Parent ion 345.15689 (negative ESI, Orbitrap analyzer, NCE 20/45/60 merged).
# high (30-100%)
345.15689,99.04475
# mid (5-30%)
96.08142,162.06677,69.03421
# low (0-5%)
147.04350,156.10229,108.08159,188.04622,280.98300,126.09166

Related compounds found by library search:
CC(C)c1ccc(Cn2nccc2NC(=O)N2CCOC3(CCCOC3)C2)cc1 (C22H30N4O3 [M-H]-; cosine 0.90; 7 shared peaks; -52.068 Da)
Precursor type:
[M-H]-
Neutral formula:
C17H22N4O4
Ion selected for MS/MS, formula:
C17H21N4O4-
Write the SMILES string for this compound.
Cn1nc(-c2ccco2)cc1NC(=O)N1CCOC2(CCCOC2)C1
